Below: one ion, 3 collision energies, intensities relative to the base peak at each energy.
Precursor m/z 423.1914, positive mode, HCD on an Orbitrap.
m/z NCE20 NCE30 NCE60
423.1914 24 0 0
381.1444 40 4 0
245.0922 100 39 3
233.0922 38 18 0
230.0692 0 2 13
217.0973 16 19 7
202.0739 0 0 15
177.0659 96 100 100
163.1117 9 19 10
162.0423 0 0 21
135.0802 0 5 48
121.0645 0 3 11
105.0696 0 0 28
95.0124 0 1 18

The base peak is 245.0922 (C13H13N2O3+) when the collision energy is low and 177.0659 (C9H9N2O2+) when it is high.
adduct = [M+H]+
fragments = 381.1444 C21H21N2O5+, 245.0922 C13H13N2O3+, 233.0922 C12H13N2O3+, 230.0692 C12H10N2O3+, 217.0973 C12H13N2O2+, 202.0739 C11H10N2O2+, 177.0659 C9H9N2O2+, 163.1117 C11H15O+
formula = C24H26N2O5
smiles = COc1ccc(NC(=O)c2ccco2)cc1NC(=O)COc1cc(C)ccc1C(C)C
